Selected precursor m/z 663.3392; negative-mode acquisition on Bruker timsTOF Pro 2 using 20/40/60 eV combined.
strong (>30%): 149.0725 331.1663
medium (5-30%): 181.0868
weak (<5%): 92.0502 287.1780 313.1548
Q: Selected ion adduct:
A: [2M-H]-
Q: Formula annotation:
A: C18H24N2O4
Q: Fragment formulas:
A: 331.1663 C18H23N2O4-, 181.0868 C10H13O3-, 149.0725 C8H9N2O-
Q: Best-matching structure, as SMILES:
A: CNC(=O)c1ccc(NC(=O)CC2(C(=O)O)CCCCCC2)cc1
